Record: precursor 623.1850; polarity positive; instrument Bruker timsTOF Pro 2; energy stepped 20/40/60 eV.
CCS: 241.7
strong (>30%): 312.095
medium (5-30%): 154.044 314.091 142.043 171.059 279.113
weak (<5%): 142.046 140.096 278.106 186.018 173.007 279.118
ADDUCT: [2M+H]+
FORMULA: C12H17N5OS2
SMILES: CC(C)(C)c1nnc(CSc2nnc(NC3CC3)s2)o1
